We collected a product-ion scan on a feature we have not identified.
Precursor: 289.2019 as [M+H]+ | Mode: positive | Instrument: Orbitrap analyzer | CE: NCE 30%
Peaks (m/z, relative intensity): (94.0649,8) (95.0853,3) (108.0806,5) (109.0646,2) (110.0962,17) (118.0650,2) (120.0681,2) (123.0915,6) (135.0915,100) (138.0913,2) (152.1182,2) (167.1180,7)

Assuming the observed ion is [M+H]+, M is 289.2019 - 1.0073 = 288.1946 Da.
There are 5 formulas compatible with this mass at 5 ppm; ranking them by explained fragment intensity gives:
C16H24N4O -1.3 ppm, 100%
C9H21FN10 +4.0 ppm, 92%
C16H32S2 +0.3 ppm, 2%
Checked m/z 167.1180 again - fits C9H15N2O+ under C16H24N4O, nothing fits under C9H21FN10.
Given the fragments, C16H24N4O is the most plausible formula (-1.3 ppm; RDBE 7).
Going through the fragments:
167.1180 C9H15N2O+, loss of C7H10N2
135.0915 C8H11N2+, loss of C8H14N2O
123.0915 C7H11N2+, loss of C9H14N2O
110.0962 C7H12N+, loss of C9H13N3O
108.0806 C7H10N+, loss of C9H15N3O
94.0649 C6H8N+, loss of C10H17N3O
Assign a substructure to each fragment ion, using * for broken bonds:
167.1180 *CNC(=O)C1NCC12CCCC2
135.0915 *Cc1c(C2CC2)cnn1C
123.0915 *c1c(C2CC2)cnn1C
110.0962 *C1NCC12CCCC2
These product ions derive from C12(CCCC1)CNC2C(=O)NCc1c(C2CC2)cnn1C, molecular formula C16H24N4O.
